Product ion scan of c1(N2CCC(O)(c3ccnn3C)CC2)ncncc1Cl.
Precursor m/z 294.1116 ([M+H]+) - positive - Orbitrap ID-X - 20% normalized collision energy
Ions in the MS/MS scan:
ProductMz | int
294.1115 | 100
276.1010 | 5
147.0912 | 3
142.0162 | 10
135.0912 | 87
